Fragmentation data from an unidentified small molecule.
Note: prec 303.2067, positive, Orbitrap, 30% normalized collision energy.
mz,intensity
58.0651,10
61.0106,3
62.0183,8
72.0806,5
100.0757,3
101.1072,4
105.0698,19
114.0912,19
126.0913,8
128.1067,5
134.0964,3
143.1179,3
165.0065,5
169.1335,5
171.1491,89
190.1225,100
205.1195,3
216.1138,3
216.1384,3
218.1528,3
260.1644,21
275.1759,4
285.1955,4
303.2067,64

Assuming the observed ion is [M+H]+, M is 303.2067 - 1.0073 = 302.1994 Da.
With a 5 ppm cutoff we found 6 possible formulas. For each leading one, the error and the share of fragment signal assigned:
C18H26N2O2 0.0 ppm, 92%
C8H24F2N8O2 +1.3 ppm, 15%
C11H26N8S -2.3 ppm, 17%
C13H27ClN6 +2.8 ppm, 8%
C15H27FN2O3 -3.8 ppm, 47%
Note: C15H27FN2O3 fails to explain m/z 285.1955, but C18H26N2O2 accounts for it as C18H25N2O+.
Of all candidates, C18H26N2O2 explains the product ions best (0.0 ppm, RDBE 7).
With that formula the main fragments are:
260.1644 C16H22NO2+, loss of C2H5N
190.1225 C12H16NO+, loss of C6H11NO
171.1491 C9H19N2O+, loss of C9H8O
128.1067 C7H14NO+, loss of C11H13NO
126.0913 C7H12NO+, loss of C11H15NO
114.0912 C6H12NO+, loss of C12H15NO
105.0698 C8H9+, loss of C10H18N2O2
72.0806 C4H10N+, loss of C14H17NO2
58.0651 C3H8N+, loss of C15H19NO2
Here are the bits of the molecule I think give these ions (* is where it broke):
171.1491 *N1CCCN(C2CCOC2)CC1
105.0698 *Cc1cccc(C)c1
Record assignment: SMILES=Cc1cccc(CC(=O)N2CCCN(C3CCOC3)CC2)c1; formula=C18H26N2O2
